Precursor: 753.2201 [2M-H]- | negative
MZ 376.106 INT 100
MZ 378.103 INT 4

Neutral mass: 377.1142. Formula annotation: C18H20ClN3O4. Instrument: Bruker timsTOF Pro 2. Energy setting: 20 eV. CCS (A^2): 263.2.
